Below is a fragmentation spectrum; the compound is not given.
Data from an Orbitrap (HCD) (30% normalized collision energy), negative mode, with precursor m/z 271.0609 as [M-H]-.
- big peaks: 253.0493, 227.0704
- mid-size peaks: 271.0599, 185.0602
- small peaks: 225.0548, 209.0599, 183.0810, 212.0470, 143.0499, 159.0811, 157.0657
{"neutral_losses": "H2O (water) to 253.0493; CO2 (carbon dioxide) to 227.0704; CH2O2 (formic acid (or H2O + CO)) to 225.0548", "formula": "C15H12O5", "smiles": "O=C1OC(c2ccc(O)cc2)Cc2cc(O)cc(O)c21", "name": "(3R)-6,8-dihydroxy-3-(4-hydroxyphenyl)-3,4-dihydroisochromen-1-one"}
